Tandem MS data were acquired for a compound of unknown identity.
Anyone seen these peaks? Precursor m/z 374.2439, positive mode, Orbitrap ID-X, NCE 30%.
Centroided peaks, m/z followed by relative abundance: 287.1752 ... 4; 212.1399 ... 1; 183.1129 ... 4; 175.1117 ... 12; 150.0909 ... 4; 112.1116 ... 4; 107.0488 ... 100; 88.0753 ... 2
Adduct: [M+H]+
Neutral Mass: 373.2365
Precursor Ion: C21H32N3O3+
Fragments: 183.1129 C9H15N2O2+; 175.1117 C12H15O+; 107.0488 C7H7O+
Diagnostic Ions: 107.0488 = hydroxybenzyl
Formula: C21H31N3O3
Rdbe: 8
Groups: tertiary amine, urea, benzene ring, morpholine, pyrrolidine
Smiles: C1CC(N2CCOCC2)CN1C(=O)NCc1ccc(OC2CCCC2)cc1
